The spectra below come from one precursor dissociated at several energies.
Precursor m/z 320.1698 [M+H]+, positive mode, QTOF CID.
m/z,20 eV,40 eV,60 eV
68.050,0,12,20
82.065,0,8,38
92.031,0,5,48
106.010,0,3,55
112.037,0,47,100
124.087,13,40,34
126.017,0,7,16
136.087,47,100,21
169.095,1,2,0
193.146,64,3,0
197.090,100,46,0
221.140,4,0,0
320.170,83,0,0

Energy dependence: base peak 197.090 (C7H12F3N2O+) at low CE -> 112.037 (C3H5F3N+) at high CE.
Molecular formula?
C13H20F3N5O
Structure, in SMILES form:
FC(F)(F)CNC(=O)C(C)N(C)Cc1nnc(C2CC2)n1C
